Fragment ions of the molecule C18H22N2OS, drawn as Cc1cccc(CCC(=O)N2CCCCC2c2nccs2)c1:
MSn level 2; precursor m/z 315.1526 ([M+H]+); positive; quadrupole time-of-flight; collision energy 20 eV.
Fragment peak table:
```
> 169.0803;1.00
> 84.0812;0.48
> 315.1533;0.33
> 86.0062;0.15
> 119.0867;0.04
> 230.1545;0.03
> 100.0222;0.02
```
